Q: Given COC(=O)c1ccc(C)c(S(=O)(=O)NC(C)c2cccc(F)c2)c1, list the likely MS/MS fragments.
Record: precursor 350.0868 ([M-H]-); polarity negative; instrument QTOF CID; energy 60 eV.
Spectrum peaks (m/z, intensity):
Short [0-5%]: 106.042 / 108.006 / 165.055 / 167.016. Medium [5-30%]: 63.964 / 64.971 / 75.024 / 95.031 / 108.003 / 195.012 / 213.021. Tall [30-100%]: 90.048 / 134.038 / 149.061.
Ion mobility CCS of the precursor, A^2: 177.6
